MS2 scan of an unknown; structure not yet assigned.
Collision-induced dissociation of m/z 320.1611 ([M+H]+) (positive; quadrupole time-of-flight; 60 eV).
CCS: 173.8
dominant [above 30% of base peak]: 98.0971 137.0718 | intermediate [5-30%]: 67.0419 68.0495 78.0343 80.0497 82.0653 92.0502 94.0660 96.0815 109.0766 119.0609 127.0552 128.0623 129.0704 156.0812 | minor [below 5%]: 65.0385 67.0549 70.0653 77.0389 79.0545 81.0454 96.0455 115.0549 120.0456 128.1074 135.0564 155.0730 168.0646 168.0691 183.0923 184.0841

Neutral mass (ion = [M+H]+): 320.1611 - 1.0073 = 319.1538 Da.
There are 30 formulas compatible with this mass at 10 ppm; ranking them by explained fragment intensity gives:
C16H21N3O4 +1.9 ppm, 100%
C14H18FN7O -5.8 ppm, 100%
C9H18FN9O3 +6.8 ppm, 99%
C16H22ClN5 -8.0 ppm, 98%
Parsimony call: C16H21N3O4 (+1.9 ppm, RDBE 8) beats C14H18FN7O, which covers the fragments equally but needs more heteroatom kinds.
What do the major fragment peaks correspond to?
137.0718 C7H9N2O+, loss of C9H13NO3
119.0609 C7H7N2+, loss of C9H15NO4
109.0766 C6H9N2+, loss of C10H13NO4
98.0971 C6H12N+, loss of C10H10N2O4
96.0815 C6H10N+, loss of C10H12N2O4
92.0502 C6H6N+, loss of C10H16N2O4
82.0653 C5H8N+, loss of C11H14N2O4
80.0497 C5H6N+, loss of C11H16N2O4
78.0343 C5H4N+, loss of C11H18N2O4
Cleavage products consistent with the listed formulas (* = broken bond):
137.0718 *N1CCOc2ncccc21
80.0497 *c1cccnc1*
78.0343 *c1cccnc1*
Result: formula C16H21N3O4, SMILES COC1CCCCN(CC(=O)N2CCOc3ncccc32)C1=O
